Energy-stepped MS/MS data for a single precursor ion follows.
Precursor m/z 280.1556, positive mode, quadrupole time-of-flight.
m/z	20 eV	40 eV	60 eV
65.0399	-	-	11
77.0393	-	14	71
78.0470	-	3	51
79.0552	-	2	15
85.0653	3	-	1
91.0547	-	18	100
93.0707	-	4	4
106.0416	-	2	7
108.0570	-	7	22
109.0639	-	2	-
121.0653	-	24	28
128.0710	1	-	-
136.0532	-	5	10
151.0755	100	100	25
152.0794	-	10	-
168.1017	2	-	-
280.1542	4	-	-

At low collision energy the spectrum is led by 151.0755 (C9H11O2+); at high energy, 91.0547 (C7H7+) takes over.
Question: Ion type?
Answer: [M+H]+
Question: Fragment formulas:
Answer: 151.0755 C9H11O2+, 121.0653 C8H9O+, 108.0570 C7H8O+, 91.0547 C7H7+, 79.0552 C6H7+, 78.0470 C6H6+, 77.0393 C6H5+, 65.0399 C5H5+
Question: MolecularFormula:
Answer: C15H21NO4
Question: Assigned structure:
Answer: O1CCC(C(=O)NCc2cc(OC)cc(OC)c2)CC1
